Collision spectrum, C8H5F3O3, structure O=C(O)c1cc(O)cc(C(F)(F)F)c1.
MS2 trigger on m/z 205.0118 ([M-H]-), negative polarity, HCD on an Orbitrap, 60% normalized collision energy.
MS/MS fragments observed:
73.0079 100 C6H-
121.0092 71 C7H2FO-
161.0217 42 C7H4F3O-
93.0142 37
159.0060 27 C7H2F3O-
141.0155 19 C7H3F2O-
84.9902 14
111.0048 8 C6HF2-
131.0111 8 C6H2F3-
101.0030 6 C7HO-
70.9933 4
65.0028 4
68.9953 4 CF3-
138.9996 3 C7HF2O-
113.0209 2 C6H3F2-
160.0139 2 C7H3F3O-
